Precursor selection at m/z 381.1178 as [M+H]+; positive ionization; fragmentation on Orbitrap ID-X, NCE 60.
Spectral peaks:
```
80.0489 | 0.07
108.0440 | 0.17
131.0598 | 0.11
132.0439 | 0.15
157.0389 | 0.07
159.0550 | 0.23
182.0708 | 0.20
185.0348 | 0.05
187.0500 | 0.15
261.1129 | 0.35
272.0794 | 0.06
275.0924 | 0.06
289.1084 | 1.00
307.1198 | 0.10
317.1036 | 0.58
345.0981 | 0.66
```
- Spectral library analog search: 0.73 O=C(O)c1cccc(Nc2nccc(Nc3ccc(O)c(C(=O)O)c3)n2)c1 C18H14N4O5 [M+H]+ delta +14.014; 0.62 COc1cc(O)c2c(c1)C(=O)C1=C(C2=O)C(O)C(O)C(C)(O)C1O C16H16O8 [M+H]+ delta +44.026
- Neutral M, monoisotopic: 380.1121
- Formula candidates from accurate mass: C10H15F3N10OS (+0.6 ppm), C18H19F2N2O3P (+1.0 ppm), C19H16N4O5 (-4.1 ppm), C11H25FN2O7S2 (+4.7 ppm); 77 CHNOPSFCl formulas within 5 ppm
- Which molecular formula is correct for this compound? C19H16N4O5
- Translate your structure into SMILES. O=C(O)Cc1ccc(Nc2nccc(Nc3ccc(O)c(C(=O)O)c3)n2)cc1
